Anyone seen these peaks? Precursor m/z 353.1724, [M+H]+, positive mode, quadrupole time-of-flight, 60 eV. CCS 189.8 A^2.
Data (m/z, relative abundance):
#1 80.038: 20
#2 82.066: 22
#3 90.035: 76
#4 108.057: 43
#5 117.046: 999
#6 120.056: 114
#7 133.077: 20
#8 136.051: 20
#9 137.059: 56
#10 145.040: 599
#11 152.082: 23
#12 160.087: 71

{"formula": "C18H20N6O2", "groups": "amide, methoxy, aniline nitrogen, pyridine, pyrrolidine, pyrimidine", "smiles": "COC1CC(CNC(=O)c2cnc3[nH]ccc3c2)N(c2ccncn2)C1"}
